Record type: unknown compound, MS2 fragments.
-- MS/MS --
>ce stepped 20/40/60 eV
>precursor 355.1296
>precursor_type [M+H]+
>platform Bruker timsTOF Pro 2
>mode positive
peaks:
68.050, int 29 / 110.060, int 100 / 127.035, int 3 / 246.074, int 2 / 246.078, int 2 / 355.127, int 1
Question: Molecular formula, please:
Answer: C17H20F2N2O2S
Question: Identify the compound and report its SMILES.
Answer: Cc1noc(C)c1CSCC(=O)NCC(C)c1ccc(F)c(F)c1
